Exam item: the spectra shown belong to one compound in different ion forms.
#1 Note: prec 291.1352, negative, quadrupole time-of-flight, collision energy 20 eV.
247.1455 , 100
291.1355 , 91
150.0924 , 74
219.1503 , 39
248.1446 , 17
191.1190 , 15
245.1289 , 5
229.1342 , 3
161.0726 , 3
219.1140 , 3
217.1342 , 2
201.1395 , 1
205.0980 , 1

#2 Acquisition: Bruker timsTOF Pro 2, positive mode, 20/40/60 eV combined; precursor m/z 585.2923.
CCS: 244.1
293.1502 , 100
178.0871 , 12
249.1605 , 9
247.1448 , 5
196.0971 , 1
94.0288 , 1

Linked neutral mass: 292.1425 from 291.1352 as [M-H]-, 292.1425 from 585.2923 as [2M+H]+
Give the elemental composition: C15H20N2O4
Major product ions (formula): from the [M-H]- precursor, 247.1455 C14H19N2O2-; 245.1289 C14H17N2O2-; 219.1503 C13H19N2O-; 191.1190 C11H15N2O-; 150.0924 C9H12NO-
Structure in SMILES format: CC(C)Cc1cc(C(=O)N2CCCC2C(=O)O)cc(O)n1
